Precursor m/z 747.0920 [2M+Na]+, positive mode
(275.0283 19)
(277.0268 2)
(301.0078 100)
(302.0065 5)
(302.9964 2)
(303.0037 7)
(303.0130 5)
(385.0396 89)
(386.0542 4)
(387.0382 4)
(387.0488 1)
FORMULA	C15H14N4O3S2
FRAGMENTS	301.0078 C12H10N2NaO2S2+; 275.0283 C11H12N2NaOS2+
GROUPS	amide; thioether; thiophene; pyrimidine
SMILES	O=C(CSc1nc2sc3c(c2c(=O)[nH]1)CCCC3)Nc1ccon1
INSTRUMENT	Bruker timsTOF Pro 2
COLLISION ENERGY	60 eV
CCS	262.5
